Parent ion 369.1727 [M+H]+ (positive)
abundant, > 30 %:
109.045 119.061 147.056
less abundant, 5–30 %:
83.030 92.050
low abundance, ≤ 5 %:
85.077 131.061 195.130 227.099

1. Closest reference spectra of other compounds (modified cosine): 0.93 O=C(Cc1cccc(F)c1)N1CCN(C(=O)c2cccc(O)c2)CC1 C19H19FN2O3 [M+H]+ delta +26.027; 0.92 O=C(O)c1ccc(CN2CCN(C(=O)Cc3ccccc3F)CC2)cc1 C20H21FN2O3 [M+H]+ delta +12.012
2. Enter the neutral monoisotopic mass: 368.1649
3. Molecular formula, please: C20H21FN4O2
4. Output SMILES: Fc1cccc(CN2CCN(C(=O)Cn3c(=O)[nH]c4ccccc43)CC2)c1
5. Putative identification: 1-(2-{4-[(3-fluorophenyl)methyl]piperazin-1-yl}-2-oxoethyl)-2,3-dihydro-1H-1,3-benzodiazol-2-one
6. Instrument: Bruker timsTOF Pro 2
7. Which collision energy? 60 eV
8. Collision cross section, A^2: 183.4
